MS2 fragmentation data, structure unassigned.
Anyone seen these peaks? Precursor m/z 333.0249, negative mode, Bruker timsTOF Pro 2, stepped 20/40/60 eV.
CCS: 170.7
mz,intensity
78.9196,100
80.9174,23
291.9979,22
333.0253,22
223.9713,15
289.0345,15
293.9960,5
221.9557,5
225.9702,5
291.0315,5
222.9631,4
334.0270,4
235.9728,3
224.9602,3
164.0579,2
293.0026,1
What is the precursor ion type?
[M-H]-
Molecular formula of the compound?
C15H15BrN2O2
Which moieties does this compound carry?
amide; benzene ring; aryl bromide
Structure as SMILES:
c1(C(=O)Nc2c(C)noc2C2CC2)cccc(Br)c1C
Q: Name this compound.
3-bromo-N-(5-cyclopropyl-3-methyl-1,2-oxazol-4-yl)-2-methylbenzamide
